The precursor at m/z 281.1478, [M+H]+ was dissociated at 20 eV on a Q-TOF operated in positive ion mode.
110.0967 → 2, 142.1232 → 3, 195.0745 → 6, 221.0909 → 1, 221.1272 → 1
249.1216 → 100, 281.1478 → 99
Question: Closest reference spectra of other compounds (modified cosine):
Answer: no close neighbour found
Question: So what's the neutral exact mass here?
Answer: 280.1399
Question: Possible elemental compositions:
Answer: C15H21FN2S (-1.5 ppm), C12H19F3N2O2 (+2.4 ppm), C9H21ClN6O2 (-3.3 ppm), C15H18F2N2O (+6.4 ppm); 14 CHNOPSFCl formulas within 10 ppm
Question: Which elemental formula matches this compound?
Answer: C12H19F3N2O2
Question: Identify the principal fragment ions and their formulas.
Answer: 249.1216 C11H16F3N2O+; 195.0745 C7H10F3N2O+
Question: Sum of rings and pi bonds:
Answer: 3
Question: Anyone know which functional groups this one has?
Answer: lactam; methoxy; tertiary amine; piperidine; trifluoromethyl
Question: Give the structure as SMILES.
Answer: COC1CCCN(C2CCN(CC(F)(F)F)C2=O)C1
